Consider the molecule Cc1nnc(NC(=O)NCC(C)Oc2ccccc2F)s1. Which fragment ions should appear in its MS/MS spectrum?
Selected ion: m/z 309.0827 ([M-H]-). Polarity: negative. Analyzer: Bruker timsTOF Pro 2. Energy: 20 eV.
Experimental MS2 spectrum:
LARGE, above 30% of base peak: 111.0248 [C6H4FO-]	197.0501 [C7H9N4OS-]
MEDIUM, 5-30%: 114.0123 [C3H4N3S-]	139.0081 [C4H3N4S-]
Ion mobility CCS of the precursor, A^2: 254.0
